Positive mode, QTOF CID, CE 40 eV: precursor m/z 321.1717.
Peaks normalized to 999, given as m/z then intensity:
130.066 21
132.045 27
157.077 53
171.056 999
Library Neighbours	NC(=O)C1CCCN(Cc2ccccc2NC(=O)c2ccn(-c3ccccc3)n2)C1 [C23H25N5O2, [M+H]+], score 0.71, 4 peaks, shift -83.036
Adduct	[M+H]+
Neutral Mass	320.1637
Candidate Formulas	C19H20N4O (+2.2 ppm), C15H25FO6 (+2.8 ppm), C11H24F4N4S (-4.2 ppm), C18H24O5 (+6.4 ppm); 30 CHNOPSFCl formulas within 10 ppm
Formula	C19H20N4O
Groups	amide, tertiary amine, benzene ring, pyrazole
Smiles	C(=O)(Nc1ccccc1CN(C)C)c1ccccc1-n1cccn1
Name	N-{2-[(dimethylamino)methyl]phenyl}-2-(1H-pyrazol-1-yl)benzamide
